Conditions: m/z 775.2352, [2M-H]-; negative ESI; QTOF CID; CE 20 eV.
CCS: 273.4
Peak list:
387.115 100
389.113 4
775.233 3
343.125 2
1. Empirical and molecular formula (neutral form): C17H25ClN2O4S
2. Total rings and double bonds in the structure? 6
3. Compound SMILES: C1(C)(C)CCCN(C)C1CNS(=O)(=O)c1cc(Cl)cc(C(=O)O)c1C
